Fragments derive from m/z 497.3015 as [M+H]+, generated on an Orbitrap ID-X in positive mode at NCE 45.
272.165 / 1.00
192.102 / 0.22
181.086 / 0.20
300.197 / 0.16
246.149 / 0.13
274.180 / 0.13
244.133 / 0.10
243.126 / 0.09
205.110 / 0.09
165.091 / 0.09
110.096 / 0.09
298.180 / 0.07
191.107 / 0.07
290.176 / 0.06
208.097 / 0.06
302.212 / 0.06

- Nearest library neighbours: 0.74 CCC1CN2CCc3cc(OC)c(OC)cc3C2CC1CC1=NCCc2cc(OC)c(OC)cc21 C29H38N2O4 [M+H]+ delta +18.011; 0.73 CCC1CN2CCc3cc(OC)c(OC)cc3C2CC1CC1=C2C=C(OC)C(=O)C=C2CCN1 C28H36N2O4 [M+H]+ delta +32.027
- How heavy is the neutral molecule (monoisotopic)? 496.2937
- Give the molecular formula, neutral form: C29H40N2O5
- Elemental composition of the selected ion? C29H41N2O5+
- Anyone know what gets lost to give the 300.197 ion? C10H15NO3
- What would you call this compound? challenge-213
- Resolved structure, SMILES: CCC1C[N+]2([O-])CCc3cc(OC)c(OC)cc3C2CC1CC1NCCc2cc(OC)c(OC)cc21
